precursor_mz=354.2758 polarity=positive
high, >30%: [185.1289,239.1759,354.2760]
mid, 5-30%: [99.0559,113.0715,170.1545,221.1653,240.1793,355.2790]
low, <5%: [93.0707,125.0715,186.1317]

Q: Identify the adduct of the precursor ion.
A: [M+H]+
Q: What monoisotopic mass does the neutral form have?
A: 353.2678
Q: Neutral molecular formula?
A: C19H35N3O3
Q: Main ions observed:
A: 239.1759 C13H23N2O2+; 185.1289 C9H17N2O2+; 113.0715 C5H9N2O+
Q: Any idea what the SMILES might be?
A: CC1(C)COCCN1CCNC(=O)N1CCC(O)C(C2CCCC2)C1
Q: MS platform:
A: Bruker timsTOF Pro 2
Q: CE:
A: stepped 20/40/60 eV
Q: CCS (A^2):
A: 188.7
